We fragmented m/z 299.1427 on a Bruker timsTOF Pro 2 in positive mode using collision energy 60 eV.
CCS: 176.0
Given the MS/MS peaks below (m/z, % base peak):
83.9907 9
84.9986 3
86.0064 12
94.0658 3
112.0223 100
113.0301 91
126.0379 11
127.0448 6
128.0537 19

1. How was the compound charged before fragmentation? [M+H]+
2. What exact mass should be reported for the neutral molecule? 298.1351
3. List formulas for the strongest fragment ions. 128.0537 C6H10NS+; 127.0448 C6H9NS+; 126.0379 C6H8NS+; 113.0301 C5H7NS+; 112.0223 C5H6NS+; 86.0064 C3H4NS+; 83.9907 C3H2NS+
4. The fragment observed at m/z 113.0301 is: C5H7NS+
5. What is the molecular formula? C14H22N2O3S
6. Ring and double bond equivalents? 5
7. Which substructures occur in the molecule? amide, alcohol, thiazole
8. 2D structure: CC(C)c1ncc(C(=O)NCC2(CO)CCOCC2)s1
9. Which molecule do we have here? N-{[4-(hydroxymethyl)oxan-4-yl]methyl}-2-(propan-2-yl)-1,3-thiazole-5-carboxamide
